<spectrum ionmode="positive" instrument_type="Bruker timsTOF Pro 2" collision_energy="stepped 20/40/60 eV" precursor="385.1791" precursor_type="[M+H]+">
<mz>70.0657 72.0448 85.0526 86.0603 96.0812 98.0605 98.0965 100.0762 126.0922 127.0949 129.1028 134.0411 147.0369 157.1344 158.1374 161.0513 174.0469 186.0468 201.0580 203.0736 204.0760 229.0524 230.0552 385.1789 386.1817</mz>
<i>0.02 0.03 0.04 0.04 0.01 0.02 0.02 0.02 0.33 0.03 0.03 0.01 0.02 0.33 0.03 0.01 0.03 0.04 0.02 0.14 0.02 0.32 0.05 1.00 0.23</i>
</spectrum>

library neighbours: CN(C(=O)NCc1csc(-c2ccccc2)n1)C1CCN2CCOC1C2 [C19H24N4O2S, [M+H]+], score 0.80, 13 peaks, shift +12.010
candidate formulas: C13H27Cl2FN8 (-0.4 ppm), C19H21FN6O2 (+2.1 ppm), C20H30Cl2N2O (-4.4 ppm), C15H30Cl2N4O3 (+6.1 ppm), C12H26F2N8S2 (+7.4 ppm); 86 CHNOPSFCl formulas within 10 ppm
formula: C19H21FN6O2
precursor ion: C19H22FN6O2+
fragments: 229.0524 C11H6FN4O+, 203.0736 C10H8FN4+, 186.0468 C10H5FN3+, 157.1344 C8H17N2O+, 126.0922 C7H12NO+
smiles: CN(C(=O)Nc1ccn(-c2cccc(F)c2C#N)n1)C1CCN2CCOC1C2
